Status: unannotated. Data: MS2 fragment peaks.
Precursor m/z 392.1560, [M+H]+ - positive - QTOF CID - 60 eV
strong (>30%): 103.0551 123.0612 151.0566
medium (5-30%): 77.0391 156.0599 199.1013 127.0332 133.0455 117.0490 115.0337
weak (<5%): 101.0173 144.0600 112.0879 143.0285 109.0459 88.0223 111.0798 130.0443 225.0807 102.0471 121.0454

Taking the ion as [M+H]+, the neutral mass is 392.1560 - 1.0073 = 391.1487 Da.
Neutral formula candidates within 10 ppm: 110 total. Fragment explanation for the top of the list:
C15H23F2N5O3S -0.6 ppm, 100%
C13H17F4N9O -1.3 ppm, 98%
C16H27FN3O3PS -1.9 ppm, 100%
C18H22FN5O2S +2.3 ppm, 100%
C17H27ClFN3O2S -2.4 ppm, 100%
No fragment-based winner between C18H22FN5O2S and C15H23F2N5O3S; C18H22FN5O2S is assigned (+2.3 ppm, RDBE 10).
Candidate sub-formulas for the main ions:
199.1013 C8H15N4S+, loss of C10H8FNO2
133.0455 C9H6F+, loss of C9H17N5O2S
123.0612 C8H8F+, loss of C10H15N5O2S
112.0879 C5H10N3+, loss of C13H13FN2O2S
109.0459 C7H6F+, loss of C11H17N5O2S; fluorobenzyl
101.0173 C3H5N2S+, loss of C15H18FN3O2
77.0391 C6H5+, loss of C12H18FN5O2S; phenyl
Cleaved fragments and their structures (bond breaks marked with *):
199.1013 *N1CCN(c2nc(CC)ns2)CC1
101.0173 *Cc1nsc(*)n1
The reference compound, CCc1nsc(N2CCN(C(=O)NC3CCOc4ccc(F)cc43)CC2)n1, has the formula C18H22FN5O2S.
